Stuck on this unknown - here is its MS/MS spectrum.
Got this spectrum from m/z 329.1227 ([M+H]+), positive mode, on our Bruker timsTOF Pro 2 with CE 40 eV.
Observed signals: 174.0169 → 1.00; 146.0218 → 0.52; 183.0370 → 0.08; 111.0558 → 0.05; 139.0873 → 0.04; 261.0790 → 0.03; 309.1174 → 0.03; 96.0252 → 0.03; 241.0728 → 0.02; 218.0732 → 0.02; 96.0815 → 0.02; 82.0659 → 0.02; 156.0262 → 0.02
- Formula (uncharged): C14H15F3N4O2
- Propose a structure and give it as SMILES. CN1C(=O)NC2CN(C(=O)c3cccnc3C(F)(F)F)CCC21
